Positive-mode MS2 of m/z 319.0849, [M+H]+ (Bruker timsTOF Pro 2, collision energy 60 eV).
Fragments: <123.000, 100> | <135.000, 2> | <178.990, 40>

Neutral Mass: 318.0771
Candidate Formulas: C9H21Cl2N4O2P (-0.9 ppm), C16H15ClN2O3 (+1.6 ppm), C12H13F3N4OS (+4.4 ppm); 75 CHNOPSFCl formulas within 10 ppm
Formula: C16H15ClN2O3
Fragments: 178.990 C9H4ClO2+; 123.000 C7H4Cl+
Smiles: O=C1CCC2(CCN(C(=O)c3oc4ccccc4c3Cl)C2)N1
